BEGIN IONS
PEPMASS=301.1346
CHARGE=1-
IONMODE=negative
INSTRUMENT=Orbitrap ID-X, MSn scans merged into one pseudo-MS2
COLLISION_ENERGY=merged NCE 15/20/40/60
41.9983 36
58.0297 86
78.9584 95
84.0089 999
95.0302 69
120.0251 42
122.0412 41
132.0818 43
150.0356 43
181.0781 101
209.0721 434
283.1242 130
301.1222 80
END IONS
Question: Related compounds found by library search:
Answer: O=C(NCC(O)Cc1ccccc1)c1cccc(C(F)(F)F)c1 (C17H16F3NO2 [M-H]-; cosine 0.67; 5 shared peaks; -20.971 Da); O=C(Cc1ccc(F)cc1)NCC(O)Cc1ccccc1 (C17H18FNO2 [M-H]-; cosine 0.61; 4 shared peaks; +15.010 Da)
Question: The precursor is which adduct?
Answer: [M-H]-
Question: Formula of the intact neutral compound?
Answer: C17H19FN2O2
Question: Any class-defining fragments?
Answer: 41.9983 = cyanate
Question: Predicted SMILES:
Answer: O=C(NCc1ccc(F)cc1)NCC(O)Cc1ccccc1
